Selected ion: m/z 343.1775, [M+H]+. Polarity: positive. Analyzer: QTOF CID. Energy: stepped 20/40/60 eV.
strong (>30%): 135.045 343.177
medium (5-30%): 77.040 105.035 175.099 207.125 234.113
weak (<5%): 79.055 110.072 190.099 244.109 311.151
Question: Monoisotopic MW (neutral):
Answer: 342.1692
Question: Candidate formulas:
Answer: C18H22N4O3 (+3.0 ppm), C13H28FN2O5P (-5.2 ppm), C13H31ClN4S2 (+6.9 ppm), C23H22N2O (-8.7 ppm), C15H24ClFN6 (-9.6 ppm); 46 CHNOPSFCl formulas within 10 ppm
Question: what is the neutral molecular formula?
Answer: C18H22N4O3
Question: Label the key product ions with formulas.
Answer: 234.113 C13H16NO3+, 207.125 C10H15N4O+, 175.099 C9H11N4+, 135.045 C8H7O2+, 105.035 C7H5O+, 79.055 C6H7+, 77.040 C6H5+
Question: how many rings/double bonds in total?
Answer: 10
Question: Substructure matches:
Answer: methoxy, tertiary amine, benzene ring, pyrrolidine
Question: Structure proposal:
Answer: c1cc(CN2CC(OC)CC2c2nc(C3CC3)n[nH]2)c2c(c1)OCO2
